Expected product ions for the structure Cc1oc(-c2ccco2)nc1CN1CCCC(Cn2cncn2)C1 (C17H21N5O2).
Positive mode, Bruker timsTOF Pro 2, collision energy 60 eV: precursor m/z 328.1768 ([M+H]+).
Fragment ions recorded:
- strong (30-100%): 94.029 [C5H4NO+]
- medium (5-30%): 162.055 [C9H8NO2+] 69.033 [C4H5O+]
- weak (0-5%): 95.013
CCS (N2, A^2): 175.5
